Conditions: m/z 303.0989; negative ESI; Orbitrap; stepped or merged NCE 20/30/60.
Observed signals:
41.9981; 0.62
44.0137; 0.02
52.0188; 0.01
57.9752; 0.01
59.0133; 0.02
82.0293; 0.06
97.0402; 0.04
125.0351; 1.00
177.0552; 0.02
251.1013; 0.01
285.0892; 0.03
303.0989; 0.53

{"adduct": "[M-H]-", "precursor_ion": "C15H15N2O5-", "fragments": "125.0351 C5H5N2O2-, 82.0293 C4H4NO-, 41.9981 CNO-", "diagnostic_ions": "59.0133 = acetate or sugar cross-ring ion; 41.9981 = cyanate", "formula": "C15H16N2O5", "smiles": "COc1cccc(C(CC(=O)O)NC(=O)c2ncoc2C)c1"}
